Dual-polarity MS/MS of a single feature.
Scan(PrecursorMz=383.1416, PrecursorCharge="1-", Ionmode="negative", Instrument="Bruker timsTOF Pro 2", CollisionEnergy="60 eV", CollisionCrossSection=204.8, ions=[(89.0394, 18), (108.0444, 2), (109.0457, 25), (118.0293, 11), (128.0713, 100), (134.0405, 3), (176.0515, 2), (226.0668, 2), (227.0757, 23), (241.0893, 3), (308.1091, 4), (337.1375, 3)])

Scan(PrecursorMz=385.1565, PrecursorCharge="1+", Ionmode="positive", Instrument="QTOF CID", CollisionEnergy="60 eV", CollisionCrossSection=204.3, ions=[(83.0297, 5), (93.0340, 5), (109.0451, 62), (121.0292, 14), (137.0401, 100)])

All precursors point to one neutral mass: 384.1489 from 383.1416 as [M-H]-, 384.1492 from 385.1565 as [M+H]+.
FORMULA: C21H21FN2O4
FRAGMENTS: from the [M-H]- precursor, 308.1091 C19H15FNO2-; 128.0713 C6H10NO2-; 118.0293 C7H4NO-; 109.0457 C7H6F-; 89.0394 C7H5-
NAME: 1-[4-(3-fluoro-5-methylbenzamido)benzoyl]piperidine-4-carboxylic acid
SMILES: Cc1cc(F)cc(C(=O)Nc2ccc(C(=O)N3CCC(C(=O)O)CC3)cc2)c1
